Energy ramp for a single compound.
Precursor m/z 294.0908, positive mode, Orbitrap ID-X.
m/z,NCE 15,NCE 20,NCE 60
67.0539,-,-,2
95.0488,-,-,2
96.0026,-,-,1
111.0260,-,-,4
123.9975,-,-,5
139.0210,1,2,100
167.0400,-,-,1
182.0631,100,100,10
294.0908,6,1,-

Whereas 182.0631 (C9H12NOS+) is the most intense fragment under gentle conditions, 139.0210 (C7H7OS+) prevails under harsh ones.
Ion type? [M+H]+. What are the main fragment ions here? 182.0631 C9H12NOS+, 139.0210 C7H7OS+. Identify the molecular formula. C13H15N3O3S. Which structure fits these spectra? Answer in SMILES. C(C)c1ccc(C(=O)NCCn2cnc(C(=O)O)c2)s1.
